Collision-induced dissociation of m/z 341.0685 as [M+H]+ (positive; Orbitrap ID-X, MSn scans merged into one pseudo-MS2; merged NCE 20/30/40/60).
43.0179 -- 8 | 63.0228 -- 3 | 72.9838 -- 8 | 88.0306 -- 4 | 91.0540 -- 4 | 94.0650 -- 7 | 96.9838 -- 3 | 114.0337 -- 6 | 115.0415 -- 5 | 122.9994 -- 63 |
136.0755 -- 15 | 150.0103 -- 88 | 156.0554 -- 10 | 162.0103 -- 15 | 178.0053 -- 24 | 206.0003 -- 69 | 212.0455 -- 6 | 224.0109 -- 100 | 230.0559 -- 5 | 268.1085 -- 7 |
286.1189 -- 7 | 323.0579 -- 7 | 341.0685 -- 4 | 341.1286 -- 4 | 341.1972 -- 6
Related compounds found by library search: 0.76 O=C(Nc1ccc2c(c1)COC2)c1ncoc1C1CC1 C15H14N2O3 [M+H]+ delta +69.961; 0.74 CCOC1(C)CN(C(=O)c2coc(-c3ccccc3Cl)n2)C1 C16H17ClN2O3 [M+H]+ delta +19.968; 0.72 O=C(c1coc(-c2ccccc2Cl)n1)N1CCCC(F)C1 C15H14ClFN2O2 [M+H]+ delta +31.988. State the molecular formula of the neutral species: C18H13ClN2O3. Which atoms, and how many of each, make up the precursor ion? C18H14ClN2O3+. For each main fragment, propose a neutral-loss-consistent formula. 206.0003 C10H5ClNO2+, 178.0053 C9H5ClNO+, 150.0103 C8H5ClN+. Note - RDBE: 13. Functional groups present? amide, ketone, benzene ring, pyridine, aryl chloride. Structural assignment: C(=O)(Nc1ccc(C(C)=O)cc1)c1c[nH]c2ccc(Cl)cc2c1=O.
